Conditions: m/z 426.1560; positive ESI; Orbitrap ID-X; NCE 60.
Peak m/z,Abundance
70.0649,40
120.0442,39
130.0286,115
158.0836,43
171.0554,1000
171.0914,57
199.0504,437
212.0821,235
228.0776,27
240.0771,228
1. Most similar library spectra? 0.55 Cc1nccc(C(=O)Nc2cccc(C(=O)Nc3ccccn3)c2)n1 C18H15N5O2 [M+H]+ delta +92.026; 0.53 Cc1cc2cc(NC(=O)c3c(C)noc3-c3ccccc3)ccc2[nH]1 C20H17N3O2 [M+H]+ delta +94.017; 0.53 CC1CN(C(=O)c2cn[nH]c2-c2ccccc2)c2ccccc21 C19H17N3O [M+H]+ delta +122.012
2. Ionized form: [M+H-H2O]+
3. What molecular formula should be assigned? C24H21N5O4
4. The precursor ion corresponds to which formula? C24H20N5O3+
5. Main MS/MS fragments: 240.0771 C13H10N3O2+, 212.0821 C12H10N3O+, 199.0504 C11H7N2O2+, 171.0554 C10H7N2O+, 130.0286 C8H4NO+
6. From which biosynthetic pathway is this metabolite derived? Alkaloids > Anthranilic acid alkaloids
7. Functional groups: lactam, secondary amine, benzene ring, pyrimidine
8. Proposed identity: Cottoquinazoline F
9. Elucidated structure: CC1NC2N(C1=O)c1ccccc1C21CC2C(=O)N(C)C(O1)c1nc3ccccc3c(=O)n12
10. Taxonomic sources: Aspergillus fischeri
